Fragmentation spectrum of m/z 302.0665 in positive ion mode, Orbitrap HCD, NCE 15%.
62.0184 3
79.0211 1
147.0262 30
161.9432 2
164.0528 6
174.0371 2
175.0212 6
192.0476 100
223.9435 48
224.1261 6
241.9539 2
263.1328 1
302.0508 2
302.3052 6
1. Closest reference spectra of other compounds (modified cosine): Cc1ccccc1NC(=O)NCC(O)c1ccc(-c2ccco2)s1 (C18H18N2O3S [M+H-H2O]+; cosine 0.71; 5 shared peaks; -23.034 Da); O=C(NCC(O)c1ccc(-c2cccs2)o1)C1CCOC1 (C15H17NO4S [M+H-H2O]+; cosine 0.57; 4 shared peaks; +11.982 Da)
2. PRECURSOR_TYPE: [M+H]+
3. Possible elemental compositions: C16H15NOS2 (-0.9 ppm), C9H17Cl2N3O4 (-1.3 ppm), C8H17ClFN5S2 (-1.9 ppm); 23 CHNOPSFCl formulas within 5 ppm
4. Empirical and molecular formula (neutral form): C16H15NOS2
5. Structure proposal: O=C1NCCC1(Sc1ccccc1)Sc1ccccc1
6. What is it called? 3,3-bis(phenylsulfanyl)-2-pyrrolidinone
